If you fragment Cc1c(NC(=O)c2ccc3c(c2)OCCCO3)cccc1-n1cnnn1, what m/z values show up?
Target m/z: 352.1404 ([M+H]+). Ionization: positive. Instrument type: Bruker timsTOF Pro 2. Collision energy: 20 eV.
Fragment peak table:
strong (>30%): 177.055 [C10H9O3+]
medium (5-30%): 146.072 174.067 324.136
weak (<5%): 151.076 [C9H11O2+] 352.143 [C18H18N5O3+]
Ion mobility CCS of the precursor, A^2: 195.2
